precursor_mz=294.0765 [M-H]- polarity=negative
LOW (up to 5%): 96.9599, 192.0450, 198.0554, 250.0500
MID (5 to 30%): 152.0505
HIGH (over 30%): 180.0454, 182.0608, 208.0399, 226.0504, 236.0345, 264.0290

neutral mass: 295.0845
candidate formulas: C15H15F2NOS (-1.6 ppm), C12H13F4NO3 (+2.1 ppm), C17H13NO4 (-2.3 ppm), C10H10FN7O3 (+2.9 ppm), C8H12F3N7S (+3.7 ppm); 20 CHNOPSFCl formulas within 5 ppm
formula: C17H13NO4
class: Alkaloids and derivatives > Aristolactams
np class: Alkaloids / Tyrosine alkaloids
groups: lactam; phenol; methoxy; benzene ring
smiles: COc1c(OC)c(O)c2c3c(cc4ccccc42)NC(=O)c13
name: Piperolactam D
main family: Piperaceae
instrument: Orbitrap ID-X
collision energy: NCE 60
